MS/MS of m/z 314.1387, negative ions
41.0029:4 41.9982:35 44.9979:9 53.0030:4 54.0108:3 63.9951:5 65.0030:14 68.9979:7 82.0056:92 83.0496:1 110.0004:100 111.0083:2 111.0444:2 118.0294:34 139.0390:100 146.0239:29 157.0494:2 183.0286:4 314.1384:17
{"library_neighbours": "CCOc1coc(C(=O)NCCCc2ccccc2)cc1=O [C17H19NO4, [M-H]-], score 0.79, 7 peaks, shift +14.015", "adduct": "[M-H]-", "candidate_formulas": "C13H22ClN5O2 (-0.7 ppm), C11H18FN7O3 (+1.5 ppm), C18H21NO4 (-3.4 ppm), C12H26ClNO6 (+3.5 ppm); 17 CHNOPSFCl formulas within 5 ppm", "formula": "C18H21NO4", "precursor_ion": "C18H20NO4-", "fragments": "139.0390 C7H7O3-; 118.0294 C7H4NO-; 110.0004 C5H2O3-; 82.0056 C4H2O2-; 65.0030 C4HO-; 63.9951 C4O-; 41.9982 CNO-", "diagnostic_ions": "41.9982 = cyanate", "groups": "amide; benzene ring", "smiles": "CCCCc1ccc(NC(=O)c2cc(=O)c(OCC)co2)cc1", "instrument": "Orbitrap ID-X, MSn scans merged into one pseudo-MS2", "collision_energy": "stepped or merged NCE 20/30/40/60"}
